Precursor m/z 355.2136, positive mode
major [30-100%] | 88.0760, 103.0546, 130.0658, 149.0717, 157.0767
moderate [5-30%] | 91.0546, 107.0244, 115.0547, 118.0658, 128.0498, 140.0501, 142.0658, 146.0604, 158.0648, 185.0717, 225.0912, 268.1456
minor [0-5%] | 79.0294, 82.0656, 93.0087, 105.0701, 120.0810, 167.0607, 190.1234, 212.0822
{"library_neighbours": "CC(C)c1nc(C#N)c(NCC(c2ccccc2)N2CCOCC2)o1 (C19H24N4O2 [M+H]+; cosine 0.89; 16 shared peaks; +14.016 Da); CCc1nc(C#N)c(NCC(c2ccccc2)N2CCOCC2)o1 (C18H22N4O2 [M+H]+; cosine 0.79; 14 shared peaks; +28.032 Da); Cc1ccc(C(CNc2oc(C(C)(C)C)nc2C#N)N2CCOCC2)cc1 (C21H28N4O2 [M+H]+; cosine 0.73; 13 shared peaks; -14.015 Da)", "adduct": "[M+H]+", "formula": "C20H26N4O2", "fragments": "149.0717 C8H9N2O+; 130.0658 C9H8N+; 88.0760 C4H10NO+", "smiles": "c1(C(CNc2oc(CC(C)C)nc2C#N)N2CCOCC2)ccccc1", "instrument": "Bruker timsTOF Pro 2", "collision_energy": "40 eV", "ccs": "191.0"}
